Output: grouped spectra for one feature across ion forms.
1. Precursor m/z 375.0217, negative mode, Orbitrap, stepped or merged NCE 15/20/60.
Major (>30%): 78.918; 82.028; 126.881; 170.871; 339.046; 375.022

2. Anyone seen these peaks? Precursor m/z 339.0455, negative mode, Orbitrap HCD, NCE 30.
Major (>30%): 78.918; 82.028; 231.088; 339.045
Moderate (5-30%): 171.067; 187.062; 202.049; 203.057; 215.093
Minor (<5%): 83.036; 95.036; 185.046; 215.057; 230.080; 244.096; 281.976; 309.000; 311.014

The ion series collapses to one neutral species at 340.0523 from 375.0217 as [M+Cl]-; 340.0528 from 339.0455 as [M-H]-.
1. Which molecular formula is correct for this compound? C13H17BrN4O2
2. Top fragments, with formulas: from the [M+Cl]- precursor, 339.046 C13H16BrN4O2-, 82.028 C2H2N4-, 78.918 Br-
3. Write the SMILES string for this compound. c1(OCC)cc(CNc2ncn[nH]2)cc(Br)c1OCC
4. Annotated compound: N-(3-bromo-4,5-diethoxybenzyl)-1H-1,2,4-triazol-3-amine
